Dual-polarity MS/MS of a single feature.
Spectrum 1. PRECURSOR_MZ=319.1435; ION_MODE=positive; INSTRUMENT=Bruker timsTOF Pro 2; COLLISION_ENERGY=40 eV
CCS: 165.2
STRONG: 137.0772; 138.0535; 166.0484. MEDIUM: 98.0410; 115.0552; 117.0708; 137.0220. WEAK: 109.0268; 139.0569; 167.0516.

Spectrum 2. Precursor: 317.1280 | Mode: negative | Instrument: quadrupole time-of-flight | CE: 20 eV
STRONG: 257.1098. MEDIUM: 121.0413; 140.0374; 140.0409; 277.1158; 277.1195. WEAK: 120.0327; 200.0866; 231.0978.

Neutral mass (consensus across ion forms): 318.1362 from 319.1435 as [M+H]+, 318.1353 from 317.1280 as [M-H]-
So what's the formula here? C15H18F4N2O
Fragment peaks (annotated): from the [M-H]- precursor, 277.1158 C15H15F2N2O-; 257.1098 C15H14FN2O-; 140.0409 C6H5FN2O-
Can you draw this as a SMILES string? Cc1cc(F)ccc1CCNC(=O)C1CNCC1C(F)(F)F
